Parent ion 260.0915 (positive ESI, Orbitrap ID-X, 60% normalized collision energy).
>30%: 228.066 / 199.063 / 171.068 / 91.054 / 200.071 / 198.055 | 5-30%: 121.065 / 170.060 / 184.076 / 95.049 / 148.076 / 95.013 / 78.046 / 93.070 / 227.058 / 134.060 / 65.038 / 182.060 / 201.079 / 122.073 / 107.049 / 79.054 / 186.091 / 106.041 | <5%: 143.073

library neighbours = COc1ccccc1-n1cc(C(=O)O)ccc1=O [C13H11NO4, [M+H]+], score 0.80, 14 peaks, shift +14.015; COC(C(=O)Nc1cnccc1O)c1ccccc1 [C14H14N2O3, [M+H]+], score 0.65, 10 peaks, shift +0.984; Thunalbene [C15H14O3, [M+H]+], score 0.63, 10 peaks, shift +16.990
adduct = [M+H]+
formula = C14H13NO4
precursor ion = C14H14NO4+
fragments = 228.066 C13H10NO3+, 200.071 C12H10NO2+, 199.063 C12H9NO2+, 171.068 C11H9NO+, 91.054 C7H7+
smiles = COc1ccc(C)cc1-n1cc(C(=O)O)ccc1=O
